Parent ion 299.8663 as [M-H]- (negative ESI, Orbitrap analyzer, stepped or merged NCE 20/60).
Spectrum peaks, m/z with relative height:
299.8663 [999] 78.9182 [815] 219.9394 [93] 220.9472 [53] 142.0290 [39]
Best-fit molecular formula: C9H5Br2NO
Propose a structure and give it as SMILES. O=Cc1c[nH]c2cc(Br)c(Br)cc12
Name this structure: 5,6-Dibromo-1H-indole-3-carbaldehyde
